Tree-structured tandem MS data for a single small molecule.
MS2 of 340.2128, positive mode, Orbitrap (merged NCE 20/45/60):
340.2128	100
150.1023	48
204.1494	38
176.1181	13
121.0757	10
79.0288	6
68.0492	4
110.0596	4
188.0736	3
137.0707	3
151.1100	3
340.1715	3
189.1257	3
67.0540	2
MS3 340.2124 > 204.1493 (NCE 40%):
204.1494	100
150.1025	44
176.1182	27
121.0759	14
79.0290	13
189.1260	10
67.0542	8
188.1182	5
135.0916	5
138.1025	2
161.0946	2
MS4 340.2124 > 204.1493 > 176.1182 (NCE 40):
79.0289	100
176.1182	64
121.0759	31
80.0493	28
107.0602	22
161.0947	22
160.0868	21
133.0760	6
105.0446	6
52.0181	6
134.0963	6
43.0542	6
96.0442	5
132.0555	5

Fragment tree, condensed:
C19H26N5O+ -(C7H8N2O)-> C12H18N3+ -(C2H4)-> C10H14N3+
- Adduct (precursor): [M+H]+
- Proposed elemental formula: C19H25N5O
- In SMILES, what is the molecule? C1(COc2ccc(C3CC3)nn2)CCN(c2ccnc(C(C)C)n2)C1
